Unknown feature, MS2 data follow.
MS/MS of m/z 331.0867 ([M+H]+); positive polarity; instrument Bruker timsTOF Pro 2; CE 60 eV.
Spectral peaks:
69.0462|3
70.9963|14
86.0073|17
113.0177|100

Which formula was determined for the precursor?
C15H15N4O3S+
Propose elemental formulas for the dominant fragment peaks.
113.0177 C4H5N2S+, 86.0073 C3H4NS+
Suggest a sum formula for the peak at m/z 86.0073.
C3H4NS+
Suggest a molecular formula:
C15H14N4O3S
Which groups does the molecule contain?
amide; benzene ring; thiazole
What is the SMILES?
c1(NC(C)=O)nc(Cn2c(-c3ccccc3C)noc2=O)cs1
Give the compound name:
N-(4-{[3-(2-methylphenyl)-5-oxo-4,5-dihydro-1,2,4-oxadiazol-4-yl]methyl}-1,3-thiazol-2-yl)acetamide
